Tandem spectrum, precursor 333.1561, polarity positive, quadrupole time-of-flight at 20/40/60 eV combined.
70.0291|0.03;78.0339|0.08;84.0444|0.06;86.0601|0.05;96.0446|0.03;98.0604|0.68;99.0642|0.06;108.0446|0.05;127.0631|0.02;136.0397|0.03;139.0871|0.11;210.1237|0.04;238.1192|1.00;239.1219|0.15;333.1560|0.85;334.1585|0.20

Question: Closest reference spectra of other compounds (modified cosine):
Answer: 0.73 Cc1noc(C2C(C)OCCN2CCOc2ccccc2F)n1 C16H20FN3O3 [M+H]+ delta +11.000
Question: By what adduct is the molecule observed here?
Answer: [M+H]+
Question: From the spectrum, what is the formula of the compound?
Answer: C16H20N4O4
Question: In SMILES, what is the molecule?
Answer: CC(C)c1nnc(C2CN(C(=O)COc3cccnc3)CCO2)o1
